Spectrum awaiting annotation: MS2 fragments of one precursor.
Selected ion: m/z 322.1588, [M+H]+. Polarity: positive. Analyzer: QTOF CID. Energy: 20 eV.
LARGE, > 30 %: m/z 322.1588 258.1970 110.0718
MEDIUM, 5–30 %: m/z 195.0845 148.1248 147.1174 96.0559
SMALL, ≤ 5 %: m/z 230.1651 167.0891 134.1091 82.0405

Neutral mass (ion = [M+H]+): 322.1588 - 1.0073 = 321.1515 Da.
Neutral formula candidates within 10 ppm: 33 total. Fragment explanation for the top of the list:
C16H23N3O2S +1.3 ppm, 52%
C14H28NO3PS -3.8 ppm, 15%
C9H23F3N5O2P -8.2 ppm, 49%
Fragment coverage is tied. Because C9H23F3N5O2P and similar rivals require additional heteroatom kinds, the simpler C16H23N3O2S is chosen (+1.3 ppm; RDBE 7).
Candidate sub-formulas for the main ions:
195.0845 C11H15OS+, loss of C5H9N3O
148.1248 C11H16+, loss of C5H8N3O2S
147.1174 C11H15+, loss of C5H9N3O2S
110.0718 C5H8N3+, loss of C11H16O2S
96.0559 C4H6N3+, loss of C12H18O2S
82.0405 C3H4N3+, loss of C13H20O2S
Substructures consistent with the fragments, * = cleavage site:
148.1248 *c1c(C)c(C)c(C)c(C)c1C
147.1174 *c1c(C)c(C)c(C)c(C)c1C
110.0718 *Cc1ncnn1CC
96.0559 *c1ncnn1CC
With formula C16H23N3O2S, the structure that explains the spectrum is c1(S(=O)(=O)Cc2ncnn2CC)c(C)c(C)c(C)c(C)c1C.
